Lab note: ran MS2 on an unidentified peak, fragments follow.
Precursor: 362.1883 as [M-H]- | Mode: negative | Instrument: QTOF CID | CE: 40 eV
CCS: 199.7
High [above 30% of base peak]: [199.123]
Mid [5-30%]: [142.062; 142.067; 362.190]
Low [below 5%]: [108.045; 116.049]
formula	C22H25N3O2
smiles	CCOc1nc(C)ccc1C(=O)N1CCC(c2c[nH]c3ccccc23)CC1
name	3-[1-(2-ethoxy-6-methylpyridine-3-carbonyl)piperidin-4-yl]-1H-indole
